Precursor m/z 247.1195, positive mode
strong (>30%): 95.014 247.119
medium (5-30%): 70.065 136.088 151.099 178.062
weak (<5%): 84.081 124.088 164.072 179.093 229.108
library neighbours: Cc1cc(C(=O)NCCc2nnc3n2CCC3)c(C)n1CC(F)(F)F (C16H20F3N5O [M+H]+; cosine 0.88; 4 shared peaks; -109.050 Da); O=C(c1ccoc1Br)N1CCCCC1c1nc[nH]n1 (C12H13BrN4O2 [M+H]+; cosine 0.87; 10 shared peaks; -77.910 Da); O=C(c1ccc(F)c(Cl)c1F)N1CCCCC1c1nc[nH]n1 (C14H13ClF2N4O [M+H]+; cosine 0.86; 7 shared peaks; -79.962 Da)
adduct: [M+H]+
formula: C12H14N4O2
fragments: 151.099 C7H11N4+; 136.088 C7H10N3+; 95.014 C5H3O2+
smiles: O=C(c1ccoc1)N1CCCCC1c1nc[nH]n1
instrument: Bruker timsTOF Pro 2
collision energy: 20 eV
ccs: 150.0
